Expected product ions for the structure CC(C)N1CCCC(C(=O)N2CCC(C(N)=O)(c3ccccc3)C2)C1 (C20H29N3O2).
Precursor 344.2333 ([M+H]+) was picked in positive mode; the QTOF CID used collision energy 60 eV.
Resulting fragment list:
70.0660 ... 10
110.0972 ... 7
112.1134 ... 100
